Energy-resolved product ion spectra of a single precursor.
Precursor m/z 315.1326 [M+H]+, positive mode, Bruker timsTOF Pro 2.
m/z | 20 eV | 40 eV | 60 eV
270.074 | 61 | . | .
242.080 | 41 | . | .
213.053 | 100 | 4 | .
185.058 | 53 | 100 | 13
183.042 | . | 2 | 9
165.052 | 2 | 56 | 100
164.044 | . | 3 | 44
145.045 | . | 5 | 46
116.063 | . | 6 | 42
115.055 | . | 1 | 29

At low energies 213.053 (C11H8F3O+) dominates the spectrum; 165.052 (C10H7F2+) does so at high energies.
What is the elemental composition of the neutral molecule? C15H17F3N2O2. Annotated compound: N-ethyl-2-({1-[3-(trifluoromethyl)phenyl]cyclopropyl}formamido)acetamide. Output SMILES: CCNC(=O)CNC(=O)C1(c2cccc(C(F)(F)F)c2)CC1.
